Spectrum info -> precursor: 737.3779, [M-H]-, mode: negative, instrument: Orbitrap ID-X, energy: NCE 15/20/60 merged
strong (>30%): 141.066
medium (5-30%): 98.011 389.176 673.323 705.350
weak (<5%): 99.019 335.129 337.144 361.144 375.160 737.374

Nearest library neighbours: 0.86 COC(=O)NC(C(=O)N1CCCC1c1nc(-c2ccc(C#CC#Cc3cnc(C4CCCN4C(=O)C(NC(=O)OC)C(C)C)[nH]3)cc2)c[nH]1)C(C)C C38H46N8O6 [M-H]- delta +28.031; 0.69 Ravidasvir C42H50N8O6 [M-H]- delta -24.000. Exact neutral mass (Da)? 738.3853. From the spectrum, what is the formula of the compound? C40H50N8O6. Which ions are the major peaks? 705.350 C39H45N8O5-; 673.323 C38H41N8O4-. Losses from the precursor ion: CH4O (methanol) to 705.350. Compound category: Organic acids and derivatives > Carboxylic acids and derivatives > Amino acids, peptides, and analogues. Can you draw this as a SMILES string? COC(=O)NC(C(=O)N1CCCC1c1ncc(-c2ccc(-c3ccc(-c4cnc(C5CCCN5C(=O)C(NC(=O)OC)C(C)C)[nH]4)cc3)cc2)[nH]1)C(C)C. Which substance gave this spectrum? Daclatasvir.
